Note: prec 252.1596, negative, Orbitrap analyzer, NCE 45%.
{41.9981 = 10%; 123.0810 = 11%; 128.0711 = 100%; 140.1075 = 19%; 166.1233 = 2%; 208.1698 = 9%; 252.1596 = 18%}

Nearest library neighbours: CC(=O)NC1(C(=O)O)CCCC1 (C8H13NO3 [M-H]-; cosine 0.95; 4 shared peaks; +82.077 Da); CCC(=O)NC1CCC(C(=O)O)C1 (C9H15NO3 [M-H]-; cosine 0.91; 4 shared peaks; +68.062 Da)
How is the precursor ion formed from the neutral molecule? [M-H]-
Formula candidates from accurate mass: C8H24N5O2P (+0.5 ppm), C7H20FN7O2 (+2.5 ppm), C12H25F2NS (-2.8 ppm), C14H23NO3 (-3.6 ppm); 5 CHNOPSFCl formulas within 5 ppm
Predicted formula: C14H23NO3
Which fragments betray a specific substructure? 41.9981 = cyanate
Annotated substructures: carboxylic acid, amide, piperidine
Structure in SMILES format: CC1(C)C(C(=O)N2CCC(C(=O)O)CC2)C1(C)C
